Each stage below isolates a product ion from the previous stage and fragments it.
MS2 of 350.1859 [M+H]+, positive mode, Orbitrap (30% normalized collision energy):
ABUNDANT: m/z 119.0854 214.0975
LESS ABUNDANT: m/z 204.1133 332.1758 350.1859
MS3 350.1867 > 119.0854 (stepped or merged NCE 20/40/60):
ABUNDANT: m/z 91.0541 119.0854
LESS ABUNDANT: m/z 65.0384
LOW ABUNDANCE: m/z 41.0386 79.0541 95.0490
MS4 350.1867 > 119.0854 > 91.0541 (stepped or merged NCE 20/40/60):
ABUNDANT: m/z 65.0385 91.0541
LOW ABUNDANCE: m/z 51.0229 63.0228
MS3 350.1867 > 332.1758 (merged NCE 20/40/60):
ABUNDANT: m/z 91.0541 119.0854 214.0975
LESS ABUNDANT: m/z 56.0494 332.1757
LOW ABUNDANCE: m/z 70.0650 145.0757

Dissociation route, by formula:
C21H24N3O2+ -(C12H13N3O2)-> C9H11+ -(C2H4)-> C7H7+
C21H24N3O2+ -(H2O)-> C21H22N3O+
Based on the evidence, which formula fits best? C21H23N3O2. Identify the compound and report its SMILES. Cc1c(NC(=O)C(C)(C)c2ccccc2)c(=O)n(-c2ccccc2)n1C.
